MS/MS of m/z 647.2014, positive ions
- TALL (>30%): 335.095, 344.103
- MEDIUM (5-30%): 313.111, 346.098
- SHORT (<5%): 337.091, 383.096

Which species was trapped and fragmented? [2M+Na]+. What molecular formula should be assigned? C13H17FN4O2S. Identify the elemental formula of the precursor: C26H34F2N8NaO4S2+. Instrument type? Bruker timsTOF Pro 2. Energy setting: stepped 20/40/60 eV. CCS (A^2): 254.5.
